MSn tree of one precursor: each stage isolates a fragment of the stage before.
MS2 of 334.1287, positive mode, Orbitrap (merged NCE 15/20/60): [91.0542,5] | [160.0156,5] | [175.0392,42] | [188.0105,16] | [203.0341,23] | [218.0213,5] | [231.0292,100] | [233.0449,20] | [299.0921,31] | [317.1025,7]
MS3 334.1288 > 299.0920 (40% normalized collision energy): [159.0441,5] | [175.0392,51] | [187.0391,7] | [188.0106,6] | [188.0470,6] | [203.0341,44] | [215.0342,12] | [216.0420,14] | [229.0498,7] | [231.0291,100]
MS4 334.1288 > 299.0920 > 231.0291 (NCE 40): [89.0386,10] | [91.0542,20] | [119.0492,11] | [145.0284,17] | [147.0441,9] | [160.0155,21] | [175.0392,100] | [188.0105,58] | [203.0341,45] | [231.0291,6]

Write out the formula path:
C17H20NO6+ -(H5NO)-> C17H15O5+ -(C5H8)-> C12H7O5+
Question: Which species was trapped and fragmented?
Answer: [M+NH4]+
Question: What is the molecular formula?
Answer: C17H16O6
Question: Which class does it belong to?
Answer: Furanocoumarins
Question: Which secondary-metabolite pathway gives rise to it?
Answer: Shikimates and Phenylpropanoids; Coumarins
Question: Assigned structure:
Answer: C=C(C)C(O)COc1c2ccoc2c(OC)c2oc(=O)ccc12
Question: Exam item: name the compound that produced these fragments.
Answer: Apaensin
